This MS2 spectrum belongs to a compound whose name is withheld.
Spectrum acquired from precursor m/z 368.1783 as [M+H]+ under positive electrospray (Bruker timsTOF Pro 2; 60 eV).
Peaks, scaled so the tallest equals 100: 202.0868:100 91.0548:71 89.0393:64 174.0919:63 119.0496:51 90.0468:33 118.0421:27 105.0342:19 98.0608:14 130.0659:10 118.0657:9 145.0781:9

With [M+H]+ as the ion type, we get M = 368.1783 - 1.0073 = 367.1710.
Even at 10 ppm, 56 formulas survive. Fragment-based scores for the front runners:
C18H23F2N3O3 +0.8 ppm, 100%
C13H21N9O4 -1.7 ppm, 100%
C21H22FN3O2 +3.9 ppm, 100%
C16H20F3N7 -6.0 ppm, 100%
Fragments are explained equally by C21H22FN3O2 and C13H21N9O4; identified formula C21H22FN3O2 (+3.9 ppm, RDBE 12).
Candidate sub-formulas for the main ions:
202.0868 C12H12NO2+, loss of C9H11FN2
174.0919 C11H12NO+, loss of C10H11FN2O
119.0496 C8H7O+, loss of C13H16FN3O
118.0657 C8H8N+, loss of C13H15FN2O2
98.0608 C5H8NO+, loss of C16H15FN2O
Taken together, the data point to O=C(Nc1ccc2c(c1F)CCNC2)c1ccc(CN2CCCC2=O)cc1 (C21H22FN3O2).
